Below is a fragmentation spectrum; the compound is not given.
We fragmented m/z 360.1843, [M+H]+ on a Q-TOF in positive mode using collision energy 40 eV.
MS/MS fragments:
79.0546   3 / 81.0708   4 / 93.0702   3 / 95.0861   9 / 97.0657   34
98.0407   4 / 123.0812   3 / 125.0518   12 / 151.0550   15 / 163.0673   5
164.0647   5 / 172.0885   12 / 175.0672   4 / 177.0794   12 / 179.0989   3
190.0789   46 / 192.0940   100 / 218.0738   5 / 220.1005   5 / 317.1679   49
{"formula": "C18H22FN5O2", "rdbe": "10", "smiles": "O=C(CCC1CCCOC1)Nc1cc(-n2nnnc2C2CC2)ccc1F", "name": "N-[5-(5-cyclopropyl-1H-1,2,3,4-tetrazol-1-yl)-2-fluorophenyl]-3-(oxan-3-yl)propanamide"}
